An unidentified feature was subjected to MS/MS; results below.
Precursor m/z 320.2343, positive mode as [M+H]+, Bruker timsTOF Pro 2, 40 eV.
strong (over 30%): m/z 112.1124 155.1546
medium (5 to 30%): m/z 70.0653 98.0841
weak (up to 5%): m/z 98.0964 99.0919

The [M+H]+ assignment implies a neutral mass of 320.2343 - 1.0073 = 319.2270 Da.
Elemental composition C18H29N3O2 (+3.3 ppm, RDBE 6), picked from 10 formulas within 10 ppm.
Assigned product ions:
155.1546 C9H19N2+, loss of C9H11NO2
112.1124 C7H14N+, loss of C11H16N2O2
98.0841 C5H10N2+, loss of C13H20NO2
70.0653 C4H8N+, loss of C14H22N2O2
Observed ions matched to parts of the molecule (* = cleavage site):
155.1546 *C(C(C)C)N1CCN(C)CC1
98.0841 *N1CCN(C)CC1
Formula C18H29N3O2 - structure CCOc1ccc(NC(=O)C(C(C)C)N2CCN(C)CC2)cc1.
